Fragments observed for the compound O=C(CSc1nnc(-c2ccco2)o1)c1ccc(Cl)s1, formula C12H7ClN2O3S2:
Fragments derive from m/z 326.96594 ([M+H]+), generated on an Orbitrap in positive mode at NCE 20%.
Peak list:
**DOMINANT (> 30 %)** 135.01874,144.95079,149.03442,326.96593
**INTERMEDIATE (5–30 %)** 95.01261,130.97154,148.92794,153.01156,162.94360,181.00654,190.93856,209.97733
